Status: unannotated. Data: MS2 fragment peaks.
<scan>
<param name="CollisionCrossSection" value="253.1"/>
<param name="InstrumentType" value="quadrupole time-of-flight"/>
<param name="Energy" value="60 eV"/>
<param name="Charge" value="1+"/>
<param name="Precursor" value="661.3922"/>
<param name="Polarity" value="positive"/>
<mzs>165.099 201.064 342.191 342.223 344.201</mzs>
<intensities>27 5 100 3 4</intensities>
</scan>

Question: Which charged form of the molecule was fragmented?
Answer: [2M+Na]+
Question: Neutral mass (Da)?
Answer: 319.2008
Question: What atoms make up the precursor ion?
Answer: C32H50N10NaO4+
Question: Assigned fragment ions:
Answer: 342.191 C16H25N5NaO2+, 165.099 C7H14N2NaO+
Question: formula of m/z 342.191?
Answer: C16H25N5NaO2+
Question: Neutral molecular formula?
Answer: C16H25N5O2
Question: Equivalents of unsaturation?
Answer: 7
Question: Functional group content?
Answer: amide, urea, pyridine, piperidine
Question: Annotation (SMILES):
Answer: CC(=O)NC1CCCN(C(=O)NCc2cccnc2N(C)C)C1
